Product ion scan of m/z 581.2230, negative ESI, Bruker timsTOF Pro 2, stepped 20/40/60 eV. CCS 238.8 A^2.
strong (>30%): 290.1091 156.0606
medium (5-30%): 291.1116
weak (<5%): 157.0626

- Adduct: [2M-H]-
- Empirical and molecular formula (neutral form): C13H17N5OS
- State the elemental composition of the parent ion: C26H33N10O2S2-
- Peak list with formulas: 290.1091 C13H16N5OS-; 156.0606 C6H10N3S-
- RDB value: 8
- Top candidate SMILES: CC(C)(C)c1nsc(NC(=O)NCc2cccnc2)n1
